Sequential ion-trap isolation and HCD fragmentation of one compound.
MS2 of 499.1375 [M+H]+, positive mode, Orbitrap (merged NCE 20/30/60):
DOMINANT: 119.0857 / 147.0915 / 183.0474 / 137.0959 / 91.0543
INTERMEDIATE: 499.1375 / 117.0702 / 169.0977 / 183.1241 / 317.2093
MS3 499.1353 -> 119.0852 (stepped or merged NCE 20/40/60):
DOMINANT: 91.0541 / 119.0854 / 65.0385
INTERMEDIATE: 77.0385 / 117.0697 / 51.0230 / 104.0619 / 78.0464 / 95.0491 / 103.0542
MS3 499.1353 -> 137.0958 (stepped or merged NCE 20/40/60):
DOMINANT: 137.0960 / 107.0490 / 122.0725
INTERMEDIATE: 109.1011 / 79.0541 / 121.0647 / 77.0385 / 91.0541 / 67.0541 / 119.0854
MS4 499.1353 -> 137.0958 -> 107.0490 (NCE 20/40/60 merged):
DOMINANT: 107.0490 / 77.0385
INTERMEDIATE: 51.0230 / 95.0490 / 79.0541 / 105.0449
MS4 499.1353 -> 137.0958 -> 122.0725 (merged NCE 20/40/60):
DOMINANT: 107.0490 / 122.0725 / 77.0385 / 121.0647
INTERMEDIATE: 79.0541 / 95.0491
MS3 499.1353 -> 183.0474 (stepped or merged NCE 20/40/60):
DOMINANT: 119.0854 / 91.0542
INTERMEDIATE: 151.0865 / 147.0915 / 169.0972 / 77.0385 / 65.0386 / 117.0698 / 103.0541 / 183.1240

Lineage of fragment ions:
C25H27N2O5S2+ -(C16H16N2O5S2)-> C9H11+
C25H27N2O5S2+ -(C16H16N2O3S)-> C9H11O2S+
Question: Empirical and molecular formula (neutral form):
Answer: C25H26N2O5S2
Question: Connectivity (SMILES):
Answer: Cc1cc(C)c(S(=O)(=O)n2c(=O)n(S(=O)(=O)c3cc(C)c(C)cc3C)c3ccccc32)cc1C
